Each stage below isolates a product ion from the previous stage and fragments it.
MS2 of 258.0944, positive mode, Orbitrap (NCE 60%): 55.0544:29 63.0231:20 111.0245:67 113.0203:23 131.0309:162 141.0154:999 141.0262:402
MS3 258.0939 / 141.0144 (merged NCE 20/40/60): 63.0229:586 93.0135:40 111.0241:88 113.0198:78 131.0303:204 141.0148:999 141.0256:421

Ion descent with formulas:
C12H14F2NO3+, minus C5H11NO2 gives C7H3F2O+
- What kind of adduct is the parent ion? [M+H]+
- Which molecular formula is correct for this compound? C12H13F2NO3
- Give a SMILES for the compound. N(CCCCC(=O)O)C(=O)c1cc(F)ccc1F
